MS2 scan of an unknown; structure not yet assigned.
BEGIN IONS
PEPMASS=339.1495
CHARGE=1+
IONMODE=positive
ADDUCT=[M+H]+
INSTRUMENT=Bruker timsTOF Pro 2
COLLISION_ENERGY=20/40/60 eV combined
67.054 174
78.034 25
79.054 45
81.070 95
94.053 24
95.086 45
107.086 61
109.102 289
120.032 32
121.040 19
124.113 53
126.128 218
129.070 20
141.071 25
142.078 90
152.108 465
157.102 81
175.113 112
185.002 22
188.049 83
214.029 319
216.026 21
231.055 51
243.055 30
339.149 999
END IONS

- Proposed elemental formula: C15H22N4O3S
- SMILES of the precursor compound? CNS(=O)(=O)c1ccc(NC(=O)N2CCC3CCCCC32)nc1
- Name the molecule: (3aR,7aR)-N-[5-(methylsulfamoyl)pyridin-2-yl]-octahydro-1H-indole-1-carboxamide
